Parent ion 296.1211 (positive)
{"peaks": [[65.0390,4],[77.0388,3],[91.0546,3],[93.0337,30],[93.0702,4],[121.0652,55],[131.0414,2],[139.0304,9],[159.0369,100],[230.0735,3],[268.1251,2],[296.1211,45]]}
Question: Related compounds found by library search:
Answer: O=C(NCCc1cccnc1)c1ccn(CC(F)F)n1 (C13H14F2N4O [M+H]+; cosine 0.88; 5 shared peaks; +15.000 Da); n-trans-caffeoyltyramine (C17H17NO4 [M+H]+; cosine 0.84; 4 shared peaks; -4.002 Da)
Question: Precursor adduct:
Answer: [M+H-CH3OH]+
Question: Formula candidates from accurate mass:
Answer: C10H25N5O3S2 (+0.5 ppm), C15H19F2N3O3 (+1.8 ppm), C9H22ClN7O4 (-6.5 ppm), C13H19ClFN7 (+7.9 ppm), C12H23F2N3O3S (-8.5 ppm); 40 CHNOPSFCl formulas within 10 ppm
Question: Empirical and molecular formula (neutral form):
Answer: C15H19F2N3O3
Question: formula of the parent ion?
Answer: C14H16F2N3O2+
Question: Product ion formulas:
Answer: 159.0369 C6H5F2N2O+; 139.0304 C6H4FN2O+; 121.0652 C8H9O+; 93.0337 C6H5O+; 65.0390 C5H5+
Question: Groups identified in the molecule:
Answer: ester; amide; methoxy; pyrazole
Question: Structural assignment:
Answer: COC(=O)C1C2CCC(C2)C1NC(=O)c1cnn(C)c1C(F)F
Question: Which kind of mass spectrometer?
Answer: Bruker timsTOF Pro 2
Question: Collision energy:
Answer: 20/40/60 eV combined
Question: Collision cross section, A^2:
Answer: 160.5
